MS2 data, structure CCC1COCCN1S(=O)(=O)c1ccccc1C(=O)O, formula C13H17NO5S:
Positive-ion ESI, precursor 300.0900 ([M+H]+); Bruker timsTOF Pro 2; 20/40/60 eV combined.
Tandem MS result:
- 77.0387/7
- 86.0600/12
- 91.0546/7
- 93.0337/12
- 102.0341/10
- 116.1075/10
- 120.0450/10
- 121.0287/22
- 146.0603/8
- 153.0012/5
- 165.9959/7
- 168.9957/9
- 184.9910/37
- 210.0226/100
- 212.0192/8
- 228.0328/23
CCS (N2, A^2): 156.9
